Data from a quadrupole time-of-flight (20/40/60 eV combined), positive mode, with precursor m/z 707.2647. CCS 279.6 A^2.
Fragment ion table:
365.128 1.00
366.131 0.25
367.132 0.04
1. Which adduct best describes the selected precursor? [2M+Na]+
2. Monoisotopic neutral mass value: 342.1380
3. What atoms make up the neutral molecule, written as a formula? C19H19FN2O3
